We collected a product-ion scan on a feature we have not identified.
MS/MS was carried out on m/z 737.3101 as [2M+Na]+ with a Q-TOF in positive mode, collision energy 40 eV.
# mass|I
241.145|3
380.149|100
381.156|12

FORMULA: C18H20FN5O2
SMILES: O=C(c1cc(F)cnc1O)N1CC(c2nc(C3CC3)n[nH]2)C(C2CC2)C1
NAME: 3-[(3R,4R)-3-cyclopropyl-4-(3-cyclopropyl-1H-1,2,4-triazol-5-yl)pyrrolidine-1-carbonyl]-5-fluoropyridin-2-ol
